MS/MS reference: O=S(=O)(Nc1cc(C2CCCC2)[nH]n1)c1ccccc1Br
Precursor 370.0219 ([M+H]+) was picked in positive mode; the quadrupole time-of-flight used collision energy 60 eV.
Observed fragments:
mid (5-30%): 93.057 [C6H7N+] 95.061 [C5H7N2+] 96.056 [C4H6N3+] 122.072 [C6H8N3+] 150.102 [C8H12N3+] 151.112 184.087
high (above 30% of base peak): 110.071 [C5H8N3+]
